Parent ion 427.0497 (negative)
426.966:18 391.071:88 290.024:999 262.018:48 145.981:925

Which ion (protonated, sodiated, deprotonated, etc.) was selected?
[M+Cl]-
neutral_monoisotopic_mass:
392.0800
Formulas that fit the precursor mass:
C18H17ClF4O3 (+0.2 ppm), C16H14ClFN6O3 (+0.8 ppm), C14H24ClF2O4PS (+3.4 ppm); 99 CHNOPSFCl formulas within 5 ppm
Molecular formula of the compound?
C16H14ClFN6O3
Which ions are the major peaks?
391.071 C16H13ClFN6O3-, 145.981 C5H2ClFNO-
Likely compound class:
Organoheterocyclic compounds > Azoles > Tetrazoles
Canonical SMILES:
NC(CC(=O)O)Cn1nnc(-c2ccc(Oc3ncc(Cl)cc3F)cc2)n1
Which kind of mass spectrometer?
Orbitrap ID-X
CE:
NCE 15/20/60 merged
